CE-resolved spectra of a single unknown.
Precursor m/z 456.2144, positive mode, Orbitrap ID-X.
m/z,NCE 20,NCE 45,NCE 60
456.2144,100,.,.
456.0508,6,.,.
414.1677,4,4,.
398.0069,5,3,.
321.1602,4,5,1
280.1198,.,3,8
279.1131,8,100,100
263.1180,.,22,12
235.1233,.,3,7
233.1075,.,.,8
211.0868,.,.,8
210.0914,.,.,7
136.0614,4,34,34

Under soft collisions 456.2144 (C25H26N7O2+) leads; under hard collisions 279.1131 (C17H15N2O2+) leads.
Which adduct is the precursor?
[M+H]+
Label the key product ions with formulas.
279.1131 C17H15N2O2+, 263.1180 C17H15N2O+, 136.0614 C5H6N5+
Molecular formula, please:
C25H25N7O2
Can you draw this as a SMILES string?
CC(Nc1ncnc(N)c1C#N)c1cc2cccc(-c3ccc(=O)n(C)c3)c2c(=O)n1C(C)C
